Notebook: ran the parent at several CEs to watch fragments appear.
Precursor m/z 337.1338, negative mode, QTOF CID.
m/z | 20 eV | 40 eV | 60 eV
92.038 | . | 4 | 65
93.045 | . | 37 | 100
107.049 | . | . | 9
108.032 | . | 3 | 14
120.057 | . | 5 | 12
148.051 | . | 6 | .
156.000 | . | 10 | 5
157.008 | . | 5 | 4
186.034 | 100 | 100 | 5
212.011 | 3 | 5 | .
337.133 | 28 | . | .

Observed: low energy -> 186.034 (C6H8N3O2S-) base peak; high energy -> 93.045 (C5H5N2-) base peak.
Adduct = [M-H]-
Fragments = 186.034 C6H8N3O2S-; 156.000 C5H4N2O2S-; 120.057 C6H6N3-; 93.045 C5H5N2-; 92.038 C5H4N2-
Formula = C15H22N4O3S
Smiles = CNS(=O)(=O)c1ccc(NC(=O)NCC2(C3CC3)CCC2)nc1
